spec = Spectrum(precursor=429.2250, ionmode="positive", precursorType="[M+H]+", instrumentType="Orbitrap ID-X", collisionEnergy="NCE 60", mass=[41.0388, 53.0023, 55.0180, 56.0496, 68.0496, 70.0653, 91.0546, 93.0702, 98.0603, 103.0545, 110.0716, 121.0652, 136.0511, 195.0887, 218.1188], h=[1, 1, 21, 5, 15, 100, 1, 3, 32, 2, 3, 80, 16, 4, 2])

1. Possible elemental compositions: C21H28N6O4 (+1.2 ppm), C19H30F2N6OS (+1.7 ppm), C24H27F3N4 (-2.5 ppm); 58 CHNOPSFCl formulas within 5 ppm
2. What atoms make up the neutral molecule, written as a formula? C21H28N6O4
3. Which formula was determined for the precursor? C21H29N6O4+
4. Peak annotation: 121.0652 C8H9O+, 98.0603 C5H8NO+, 70.0653 C4H8N+
5. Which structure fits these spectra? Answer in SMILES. CNC(=O)Cn1nc(NC(=O)NC(C)c2ccc(OCC(=O)NC3CC3)cc2)cc1C
